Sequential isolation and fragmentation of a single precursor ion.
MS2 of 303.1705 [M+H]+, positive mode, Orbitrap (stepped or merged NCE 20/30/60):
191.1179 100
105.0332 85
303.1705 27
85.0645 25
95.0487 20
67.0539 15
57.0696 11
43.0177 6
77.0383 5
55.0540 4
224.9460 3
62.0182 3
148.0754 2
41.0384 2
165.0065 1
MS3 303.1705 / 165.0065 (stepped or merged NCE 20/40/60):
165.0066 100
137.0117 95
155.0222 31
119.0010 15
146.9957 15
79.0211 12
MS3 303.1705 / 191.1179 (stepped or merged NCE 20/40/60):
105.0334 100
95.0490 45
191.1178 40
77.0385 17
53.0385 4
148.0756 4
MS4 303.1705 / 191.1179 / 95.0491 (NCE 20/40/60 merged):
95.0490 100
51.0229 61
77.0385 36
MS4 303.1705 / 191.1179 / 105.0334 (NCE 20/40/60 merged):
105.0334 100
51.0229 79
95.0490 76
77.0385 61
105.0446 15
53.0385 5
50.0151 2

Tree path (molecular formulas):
C17H23N2O3+, minus C6H8O2 gives C11H15N2O+, minus C5H8N2 gives C6H7O+
C17H23N2O3+, minus C6H8O2 gives C11H15N2O+, minus C4H10N2 gives C7H5O+
formula	C17H22N2O3
smiles	O=C(c1ccccc1)N1CCN(C(=O)C2CCOCC2)CC1
